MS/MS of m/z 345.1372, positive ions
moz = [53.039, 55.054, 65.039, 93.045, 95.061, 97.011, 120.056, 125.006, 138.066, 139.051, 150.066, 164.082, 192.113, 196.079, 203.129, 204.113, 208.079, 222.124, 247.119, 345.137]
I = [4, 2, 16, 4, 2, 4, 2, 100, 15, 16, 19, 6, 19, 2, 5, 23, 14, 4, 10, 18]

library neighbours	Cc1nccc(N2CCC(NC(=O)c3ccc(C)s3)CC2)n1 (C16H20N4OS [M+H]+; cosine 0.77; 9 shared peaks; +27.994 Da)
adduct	[M+H]+
candidate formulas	C10H17FN10OS (+2.2 ppm), C17H20N4O2S (-2.2 ppm), C18H21N2O3P (+2.7 ppm), C25H16N2 (-4.1 ppm); 36 CHNOPSFCl formulas within 5 ppm
formula	C17H20N4O2S
smiles	Cc1ccc(C(=O)NC(C)C2CN(C(=O)c3ccc(C)s3)C2)nn1
instrument	Orbitrap ID-X
collision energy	merged NCE 20/30/60
